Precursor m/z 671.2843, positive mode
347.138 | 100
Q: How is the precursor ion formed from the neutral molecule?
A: [2M+Na]+
Q: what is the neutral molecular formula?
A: C19H20N2O3
Q: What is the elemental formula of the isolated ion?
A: C38H40N4NaO6+
Q: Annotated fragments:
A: 347.138 C19H20N2NaO3+
Q: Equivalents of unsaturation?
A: 11
Q: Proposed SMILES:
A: c1c(C(=O)N(c2ccccc2)C2CCOC2)ncc2c1CCCO2
Q: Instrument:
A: Bruker timsTOF Pro 2
Q: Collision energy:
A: 60 eV
Q: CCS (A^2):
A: 264.1
